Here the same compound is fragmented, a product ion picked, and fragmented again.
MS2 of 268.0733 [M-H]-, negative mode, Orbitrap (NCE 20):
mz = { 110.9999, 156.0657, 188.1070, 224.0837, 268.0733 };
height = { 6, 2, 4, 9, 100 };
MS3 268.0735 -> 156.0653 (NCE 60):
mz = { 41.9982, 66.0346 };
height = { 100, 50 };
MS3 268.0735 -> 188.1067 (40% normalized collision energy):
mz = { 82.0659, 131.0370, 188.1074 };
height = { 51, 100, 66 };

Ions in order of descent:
C13H15ClNO3- -(CHClO2)-> C12H14NO-
Question: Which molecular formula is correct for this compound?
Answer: C13H16ClNO3
Question: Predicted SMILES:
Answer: CC(C)CC(NC(=O)c1ccccc1Cl)C(=O)O
